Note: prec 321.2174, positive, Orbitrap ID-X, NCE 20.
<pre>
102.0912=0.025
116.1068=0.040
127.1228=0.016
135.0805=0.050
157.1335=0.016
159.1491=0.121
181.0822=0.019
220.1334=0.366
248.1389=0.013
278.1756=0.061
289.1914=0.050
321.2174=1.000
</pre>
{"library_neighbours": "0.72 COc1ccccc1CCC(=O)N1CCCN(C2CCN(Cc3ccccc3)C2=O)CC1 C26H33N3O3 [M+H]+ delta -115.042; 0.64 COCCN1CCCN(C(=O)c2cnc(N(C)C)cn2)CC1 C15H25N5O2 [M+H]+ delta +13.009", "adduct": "[M+H]+", "neutral_mass": "320.2100", "formula": "C18H28N2O3", "fragments": "278.1756 C16H24NO3+, 220.1334 C13H18NO2+, 159.1491 C8H19N2O+", "groups": "amide, methoxy, tertiary amine, benzene ring", "smiles": "COCCN1CCCN(C(=O)C(C)c2cccc(OC)c2)CC1"}
